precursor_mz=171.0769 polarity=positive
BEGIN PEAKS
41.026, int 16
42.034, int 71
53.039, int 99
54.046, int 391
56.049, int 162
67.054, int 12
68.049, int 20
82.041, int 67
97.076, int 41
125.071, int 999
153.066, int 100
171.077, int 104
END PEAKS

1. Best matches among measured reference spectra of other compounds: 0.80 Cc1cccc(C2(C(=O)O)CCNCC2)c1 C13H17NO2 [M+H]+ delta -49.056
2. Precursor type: [M+H]+
3. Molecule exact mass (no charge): 170.0691
4. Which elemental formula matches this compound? C7H10N2O3
5. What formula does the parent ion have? C7H11N2O3+
6. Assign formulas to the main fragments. 125.071 C6H9N2O+, 56.049 C3H6N+, 54.046 C4H6+
7. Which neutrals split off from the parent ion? CH2O2 (formic acid (or H2O + CO)) to 125.071
8. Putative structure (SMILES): CC1=NN(C)C(=O)C1CC(=O)O
9. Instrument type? Orbitrap ID-X, MSn scans merged into one pseudo-MS2
10. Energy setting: stepped or merged NCE 20/30/40/60
